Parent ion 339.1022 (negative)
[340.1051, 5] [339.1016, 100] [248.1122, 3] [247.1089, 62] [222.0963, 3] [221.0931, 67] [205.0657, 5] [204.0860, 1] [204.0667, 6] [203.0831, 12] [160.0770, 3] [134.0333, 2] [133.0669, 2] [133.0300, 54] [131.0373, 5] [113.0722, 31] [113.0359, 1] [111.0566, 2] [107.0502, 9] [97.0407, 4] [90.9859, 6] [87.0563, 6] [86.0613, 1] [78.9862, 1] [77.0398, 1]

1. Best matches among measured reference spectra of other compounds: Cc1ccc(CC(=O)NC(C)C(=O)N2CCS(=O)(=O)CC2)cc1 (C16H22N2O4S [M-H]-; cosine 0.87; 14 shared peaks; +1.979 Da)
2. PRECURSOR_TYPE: [M-H]-
3. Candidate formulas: C9H19F3N2O8 (+0.4 ppm), C15H20N2O5S (+0.5 ppm), C18H19F3OS (-4.1 ppm), C17H22Cl2N2O (-4.2 ppm), C13H17ClF4N4 (+5.0 ppm); 84 CHNOPSFCl formulas within 10 ppm
4. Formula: C15H20N2O5S
5. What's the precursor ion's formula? C15H19N2O5S-
6. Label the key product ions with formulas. 247.1089 C13H15N2O3-, 221.0931 C11H13N2O3-, 203.0831 C11H11N2O2-, 133.0300 C8H5O2-, 113.0722 C5H9N2O-
7. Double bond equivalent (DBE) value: 7
8. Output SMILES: CC(NC(=O)Cc1ccccc1O)C(=O)N1CCS(=O)(=O)CC1
9. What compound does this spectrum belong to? N-[1-(1,1-dioxo-1lambda6-thiomorpholin-4-yl)-1-oxopropan-2-yl]-2-(2-hydroxyphenyl)acetamide
10. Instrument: Bruker timsTOF Pro 2
11. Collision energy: 20/40/60 eV combined
12. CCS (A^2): 170.9
